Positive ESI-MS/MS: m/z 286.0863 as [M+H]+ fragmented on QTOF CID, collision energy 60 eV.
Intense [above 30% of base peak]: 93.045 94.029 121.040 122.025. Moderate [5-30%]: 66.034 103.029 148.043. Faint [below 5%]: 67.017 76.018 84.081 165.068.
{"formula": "C11H15N3O4S", "smiles": "C(CNC(=O)c1cccnc1O)N1CCCS1(=O)=O", "name": "N-[2-(1,1-dioxo-1lambda6,2-thiazolidin-2-yl)ethyl]-2-hydroxypyridine-3-carboxamide"}
